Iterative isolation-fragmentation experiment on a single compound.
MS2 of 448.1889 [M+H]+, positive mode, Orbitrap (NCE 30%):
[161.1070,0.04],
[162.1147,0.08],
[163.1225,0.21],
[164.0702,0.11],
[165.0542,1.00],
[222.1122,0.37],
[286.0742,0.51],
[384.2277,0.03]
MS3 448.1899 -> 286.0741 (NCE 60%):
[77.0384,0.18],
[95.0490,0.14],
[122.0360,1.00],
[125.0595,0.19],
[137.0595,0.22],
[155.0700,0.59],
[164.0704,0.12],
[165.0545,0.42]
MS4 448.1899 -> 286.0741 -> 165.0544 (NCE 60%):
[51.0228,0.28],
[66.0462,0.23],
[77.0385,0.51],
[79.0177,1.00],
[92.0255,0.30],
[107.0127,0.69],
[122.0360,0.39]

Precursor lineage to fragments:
C22H30N3O5S+ -(C10H14N2)-> C12H16NO5S+ -(C3H7NO2S)-> C9H9O3+
{"formula": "C22H29N3O5S", "smiles": "COc1cc(OC)cc(C(=O)NCCCS(=O)(=O)N2CCN(c3ccccc3)CC2)c1"}
